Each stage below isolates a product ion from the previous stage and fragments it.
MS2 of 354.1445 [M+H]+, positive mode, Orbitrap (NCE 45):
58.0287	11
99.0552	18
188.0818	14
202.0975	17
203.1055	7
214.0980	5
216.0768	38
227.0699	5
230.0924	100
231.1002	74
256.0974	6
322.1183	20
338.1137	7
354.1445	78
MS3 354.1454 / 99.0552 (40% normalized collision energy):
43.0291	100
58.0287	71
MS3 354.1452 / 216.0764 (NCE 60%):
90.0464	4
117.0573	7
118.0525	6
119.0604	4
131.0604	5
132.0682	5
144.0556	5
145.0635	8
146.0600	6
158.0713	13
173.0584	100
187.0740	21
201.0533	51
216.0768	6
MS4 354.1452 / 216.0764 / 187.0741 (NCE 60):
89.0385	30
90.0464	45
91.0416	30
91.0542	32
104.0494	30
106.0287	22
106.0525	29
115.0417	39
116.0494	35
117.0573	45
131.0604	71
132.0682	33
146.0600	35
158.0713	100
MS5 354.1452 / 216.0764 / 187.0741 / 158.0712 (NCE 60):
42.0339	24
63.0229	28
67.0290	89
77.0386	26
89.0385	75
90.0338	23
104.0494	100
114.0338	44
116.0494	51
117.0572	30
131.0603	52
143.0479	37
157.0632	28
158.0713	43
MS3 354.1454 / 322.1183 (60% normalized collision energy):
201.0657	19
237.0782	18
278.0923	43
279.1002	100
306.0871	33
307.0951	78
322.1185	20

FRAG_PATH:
C19H20N3O4+, minus C8H10O2 gives C11H10N3O2+, minus CHO gives C10H9N3O+, minus CHO gives C9H8N3+
C19H20N3O4+, minus CH4O gives C18H16N3O3+
Composition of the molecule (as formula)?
C19H19N3O4
Resolved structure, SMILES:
COc1cccc(Oc2c(C)nc(N)nc2-c2ccc(OC)cc2O)c1
